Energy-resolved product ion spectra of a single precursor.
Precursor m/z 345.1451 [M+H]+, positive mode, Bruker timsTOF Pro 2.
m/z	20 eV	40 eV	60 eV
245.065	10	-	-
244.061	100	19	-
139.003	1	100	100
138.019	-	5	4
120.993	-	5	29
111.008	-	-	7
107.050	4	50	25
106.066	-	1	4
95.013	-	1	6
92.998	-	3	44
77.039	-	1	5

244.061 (C13H10NO4+) dominates at low energy and 139.003 (C6H3O4+) at high energy.
Neutral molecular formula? C18H20N2O5
Give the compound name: 5-[(4-{[N-(propan-2-yl)acetamido]methyl}phenyl)carbamoyl]furan-3-carboxylic acid
Can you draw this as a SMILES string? CC(=O)N(Cc1ccc(NC(=O)c2cc(C(=O)O)co2)cc1)C(C)C
